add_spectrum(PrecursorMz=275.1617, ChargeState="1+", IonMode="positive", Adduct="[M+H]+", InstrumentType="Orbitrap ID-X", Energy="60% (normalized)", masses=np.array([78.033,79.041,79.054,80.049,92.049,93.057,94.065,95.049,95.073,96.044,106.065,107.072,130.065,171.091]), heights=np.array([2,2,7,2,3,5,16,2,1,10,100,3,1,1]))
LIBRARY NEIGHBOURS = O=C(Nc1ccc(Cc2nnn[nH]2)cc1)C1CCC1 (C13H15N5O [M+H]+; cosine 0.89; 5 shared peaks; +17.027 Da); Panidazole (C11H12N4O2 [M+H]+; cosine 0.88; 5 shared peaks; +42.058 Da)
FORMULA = C13H18N6O
PRECURSOR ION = C13H19N6O+
FRAGMENTS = 107.072 C7H9N+; 106.065 C7H8N+; 94.065 C6H8N+; 93.057 C6H7N+
SMILES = CC(C)(NC(N)=O)c1cn(CCc2cccnc2)nn1
